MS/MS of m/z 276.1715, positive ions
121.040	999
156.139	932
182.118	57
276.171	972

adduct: [M+H]+
neutral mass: 275.1634
candidate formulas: C13H26NO3P (-2.9 ppm), C15H21N3O2 (+3.1 ppm), C14H26ClNO2 (-3.6 ppm), C8H18FN9O (+8.7 ppm), C12H25N3O2S (-9.2 ppm); 9 CHNOPSFCl formulas within 10 ppm
formula: C15H21N3O2
groups: urea; pyridine; pyrrolidine
smiles: O=C(Nc1cccnc1)N1CCCC1C1CCOCC1
instrument: Bruker timsTOF Pro 2
collision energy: 20 eV
ccs: 167.1
